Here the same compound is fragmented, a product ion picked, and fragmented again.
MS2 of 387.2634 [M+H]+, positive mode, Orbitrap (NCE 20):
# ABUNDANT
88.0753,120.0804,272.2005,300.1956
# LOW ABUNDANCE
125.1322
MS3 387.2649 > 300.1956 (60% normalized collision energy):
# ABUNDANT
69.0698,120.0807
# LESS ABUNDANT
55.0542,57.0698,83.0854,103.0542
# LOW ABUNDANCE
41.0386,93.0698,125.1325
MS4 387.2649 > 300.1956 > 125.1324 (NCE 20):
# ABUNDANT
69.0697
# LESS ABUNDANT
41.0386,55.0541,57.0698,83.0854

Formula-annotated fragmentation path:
C23H35N2O3+ -(C4H9NO)-> C19H26NO2+ -(C10H9NO2)-> C9H17+
Q: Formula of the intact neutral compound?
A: C23H34N2O3
Q: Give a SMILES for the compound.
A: CC(C)C1CCC(C(=O)NC(Cc2ccccc2)C(=O)N2CCOCC2)CC1
